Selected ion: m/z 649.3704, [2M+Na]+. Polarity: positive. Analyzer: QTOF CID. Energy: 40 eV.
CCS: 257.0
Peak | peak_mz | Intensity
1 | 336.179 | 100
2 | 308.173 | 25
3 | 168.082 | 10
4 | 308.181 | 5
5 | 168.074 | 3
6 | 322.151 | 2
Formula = C17H23N5O
Fragments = 336.179 C17H23N5NaO+
Groups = amide; benzene ring
Smiles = n1nnn(CC(=O)NC(C)C2CC2)c1CCCc1ccccc1
Name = N-(1-cyclopropylethyl)-2-[5-(3-phenylpropyl)-1H-1,2,3,4-tetrazol-1-yl]acetamide
